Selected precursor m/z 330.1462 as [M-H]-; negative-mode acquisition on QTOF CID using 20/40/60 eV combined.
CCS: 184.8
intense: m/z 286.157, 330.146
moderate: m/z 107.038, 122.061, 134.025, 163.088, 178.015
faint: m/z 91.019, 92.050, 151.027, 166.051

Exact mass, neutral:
331.1532
Identify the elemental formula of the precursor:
C17H20N3O4-
Assigned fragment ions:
286.157 C16H20N3O2-, 178.015 C8H4NO4-, 163.088 C9H11N2O-, 134.025 C7H4NO2-, 122.061 C7H8NO-, 107.038 C6H5NO-
Which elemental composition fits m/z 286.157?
C16H20N3O2-
Losses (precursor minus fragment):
CO2 (carbon dioxide) to 286.157
Which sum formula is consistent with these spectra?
C17H21N3O4
Total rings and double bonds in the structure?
9
Functional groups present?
carboxylic acid; amide; methoxy; benzene ring; pyrazole
Molecular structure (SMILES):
COc1cc(NC(=O)CCc2c(C)nn(C)c2C)ccc1C(=O)O
